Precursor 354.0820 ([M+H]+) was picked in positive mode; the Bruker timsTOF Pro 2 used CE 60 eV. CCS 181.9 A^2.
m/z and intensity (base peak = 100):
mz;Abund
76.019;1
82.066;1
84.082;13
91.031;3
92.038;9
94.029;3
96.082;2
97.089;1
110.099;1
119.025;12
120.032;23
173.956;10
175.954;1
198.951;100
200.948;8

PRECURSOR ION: C15H21BrN3O2+
DIAGNOSTIC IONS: 84.082 = tetrahydropyridinium (piperidine type)
FORMULA: C15H20BrN3O2
RDBE: 7
GROUPS: urea; pyridine; piperidine; aryl bromide
SMILES: O=C(Nc1ccncc1Br)N1CCC(OC2CCC2)CC1
